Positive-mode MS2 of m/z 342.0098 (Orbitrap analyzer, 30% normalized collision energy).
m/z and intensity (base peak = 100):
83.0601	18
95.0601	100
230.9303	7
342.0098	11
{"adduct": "[M+H]+", "formula": "C12H12IN3O", "precursor_ion": "C12H13IN3O+", "groups": "amide, benzene ring, pyrazole", "name": "3-iodo-N-[(1-methyl-1H-pyrazol-4-yl)methyl]benzamide", "smiles": "c1cc(I)cc(C(=O)NCc2cnn(C)c2)c1"}
